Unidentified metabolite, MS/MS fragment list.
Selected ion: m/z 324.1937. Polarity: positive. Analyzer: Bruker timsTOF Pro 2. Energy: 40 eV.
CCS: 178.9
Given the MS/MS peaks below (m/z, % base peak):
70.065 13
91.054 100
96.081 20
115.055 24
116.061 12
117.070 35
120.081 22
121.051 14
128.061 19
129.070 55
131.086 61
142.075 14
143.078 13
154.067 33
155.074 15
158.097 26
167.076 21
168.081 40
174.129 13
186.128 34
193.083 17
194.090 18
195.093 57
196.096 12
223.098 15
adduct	[M+H]+
formula	C17H21N7
smiles	CN1CCCC(CNc2ccc3nnnn3n2)C1c1ccccc1
name	N-{[(2S,3R)-1-methyl-2-phenylpiperidin-3-yl]methyl}-[1,2,3,4]tetrazolo[1,5-b]pyridazin-6-amine
